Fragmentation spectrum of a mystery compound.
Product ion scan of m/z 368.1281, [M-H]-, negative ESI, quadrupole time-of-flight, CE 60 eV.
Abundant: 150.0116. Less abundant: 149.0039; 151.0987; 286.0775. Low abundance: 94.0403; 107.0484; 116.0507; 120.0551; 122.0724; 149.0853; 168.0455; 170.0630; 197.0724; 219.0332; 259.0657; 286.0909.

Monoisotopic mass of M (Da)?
369.1356
PRECURSOR_FORMULA:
C19H19ClN5O-
Identify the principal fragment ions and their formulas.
151.0987 C7H11N4-, 150.0116 C8H5ClN-, 149.0039 C8H4ClN-
Note: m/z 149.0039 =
C8H4ClN-
Lost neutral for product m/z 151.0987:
C12H8ClNO
Anyone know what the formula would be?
C19H20ClN5O
RDB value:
12
Functional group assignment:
amide, benzene ring, indole, piperidine, aryl chloride
Predicted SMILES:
c1cccc2[nH]c(C(=O)N3CCC(c4nncn4C4CC4)CC3)c(Cl)c12
